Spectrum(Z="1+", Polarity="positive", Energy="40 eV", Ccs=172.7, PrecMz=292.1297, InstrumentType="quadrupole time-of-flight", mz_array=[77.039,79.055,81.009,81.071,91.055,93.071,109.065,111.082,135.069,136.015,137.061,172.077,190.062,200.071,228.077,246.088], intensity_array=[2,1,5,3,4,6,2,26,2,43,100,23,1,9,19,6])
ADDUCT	[M+H]+
NEUTRAL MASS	291.1219
FORMULA	C14H17N3O4
NEUTRAL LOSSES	C2H6O (ethanol) to 246.088
SMILES	CCOC(=O)c1cc(NC(=O)c2cc(C)c(CC)o2)[nH]n1
